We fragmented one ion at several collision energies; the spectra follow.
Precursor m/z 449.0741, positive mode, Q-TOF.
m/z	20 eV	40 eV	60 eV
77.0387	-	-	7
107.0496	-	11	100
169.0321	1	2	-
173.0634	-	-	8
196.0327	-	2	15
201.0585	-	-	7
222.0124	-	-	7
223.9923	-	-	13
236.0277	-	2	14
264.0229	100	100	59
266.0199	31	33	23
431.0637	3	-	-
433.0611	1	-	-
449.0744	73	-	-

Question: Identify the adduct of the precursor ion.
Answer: [M+H]+
Question: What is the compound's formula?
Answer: C21H18ClFN2O4S
Question: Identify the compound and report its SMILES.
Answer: CS(=O)(=O)c1ccc(CNC(=O)c2cn(C3CC3)c3cc(Cl)c(F)cc3c2=O)cc1
Question: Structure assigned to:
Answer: 7-chloro-1-cyclopropyl-6-fluoro-N-[(4-methanesulfonylphenyl)methyl]-4-oxo-1,4-dihydroquinoline-3-carboxamide
